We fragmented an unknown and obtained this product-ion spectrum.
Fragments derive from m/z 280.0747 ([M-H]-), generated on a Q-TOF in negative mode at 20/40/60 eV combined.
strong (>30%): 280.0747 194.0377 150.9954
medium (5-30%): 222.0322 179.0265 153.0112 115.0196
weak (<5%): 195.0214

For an [M-H]- ion, the uncharged species has mass 280.0747 + 1.0073 = 281.0820 Da.
Taking C14H16ClNO3 from the 32 candidates at 10 ppm (+0.4 ppm error, RDBE 7).
Product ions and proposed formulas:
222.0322 C11H9ClNO2-, loss of C3H6O
194.0377 C10H9ClNO-, loss of C4H6O2
179.0265 C10H8ClO-, loss of C4H7NO2
153.0112 C8H6ClO-, loss of C6H9NO2
150.9954 C8H4ClO-, loss of C6H11NO2
Fragment-to-structure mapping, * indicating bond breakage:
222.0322 *C(=O)NC(C)c1cc2cc(Cl)ccc2o1
194.0377 *NC(C)c1cc2cc(Cl)ccc2o1
179.0265 *C(C)c1cc2cc(Cl)ccc2o1
153.0112 *c1cc2cc(Cl)ccc2o1
Match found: C14H16ClNO3 / CC(NC(=O)C(C)(C)O)c1cc2cc(Cl)ccc2o1
